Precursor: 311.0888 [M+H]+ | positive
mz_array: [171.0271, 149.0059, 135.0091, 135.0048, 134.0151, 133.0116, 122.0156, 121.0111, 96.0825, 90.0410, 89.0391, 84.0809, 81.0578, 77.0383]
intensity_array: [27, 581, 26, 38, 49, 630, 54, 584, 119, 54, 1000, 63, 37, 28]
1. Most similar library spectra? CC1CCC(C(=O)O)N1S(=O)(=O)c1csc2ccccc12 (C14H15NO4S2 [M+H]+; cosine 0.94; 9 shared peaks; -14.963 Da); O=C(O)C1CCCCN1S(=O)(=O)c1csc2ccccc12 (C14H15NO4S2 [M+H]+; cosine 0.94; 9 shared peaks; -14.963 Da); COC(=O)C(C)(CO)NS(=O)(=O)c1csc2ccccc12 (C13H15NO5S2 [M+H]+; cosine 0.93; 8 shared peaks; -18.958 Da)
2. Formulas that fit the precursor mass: C10H15FN2O8 (+0.9 ppm), C14H18N2O2S2 (+1.8 ppm), C8H16Cl2N8O (-2.9 ppm), C14H13ClF2N4 (+5.9 ppm); 65 CHNOPSFCl formulas within 10 ppm
3. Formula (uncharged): C14H18N2O2S2
4. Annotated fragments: 133.0116 C8H5S+; 96.0825 C6H10N+; 84.0809 C5H10N+
5. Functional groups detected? tertiary amine; sulfonamide; benzene ring; thiophene
6. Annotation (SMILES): c1cccc2scc(S(=O)(=O)N3CC(CN(C)C)C3)c12
7. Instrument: Bruker timsTOF Pro 2
8. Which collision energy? 60 eV
9. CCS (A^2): 169.3
